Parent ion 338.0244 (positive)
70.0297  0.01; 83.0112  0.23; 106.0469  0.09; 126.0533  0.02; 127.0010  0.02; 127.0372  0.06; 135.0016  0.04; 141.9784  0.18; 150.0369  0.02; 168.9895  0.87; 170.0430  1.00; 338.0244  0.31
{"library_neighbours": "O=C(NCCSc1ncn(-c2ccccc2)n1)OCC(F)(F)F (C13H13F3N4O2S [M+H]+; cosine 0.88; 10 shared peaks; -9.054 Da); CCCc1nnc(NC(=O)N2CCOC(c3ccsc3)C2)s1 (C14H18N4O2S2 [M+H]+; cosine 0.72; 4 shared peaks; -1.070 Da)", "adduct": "[M+H]+", "candidate_formulas": "C14H12NO5PS (-0.8 ppm), C11H10F3N3O2S2 (+1.4 ppm), C10H9F2N3O6S (-2.6 ppm), C10H9ClF5NO4 (+9.2 ppm); 101 CHNOPSFCl formulas within 10 ppm", "formula": "C11H10F3N3O2S2", "fragments": "135.0016 C6H3N2S+, 106.0469 C4H6F2N+, 83.0112 C2H2F3+", "smiles": "O=C(NCCSc1ncnc2ccsc12)OCC(F)(F)F", "name": "2,2,2-trifluoroethyl N-(2-{thieno[3,2-d]pyrimidin-4-ylsulfanyl}ethyl)carbamate", "instrument": "Bruker timsTOF Pro 2", "collision_energy": "stepped 20/40/60 eV", "ccs": "162.4"}
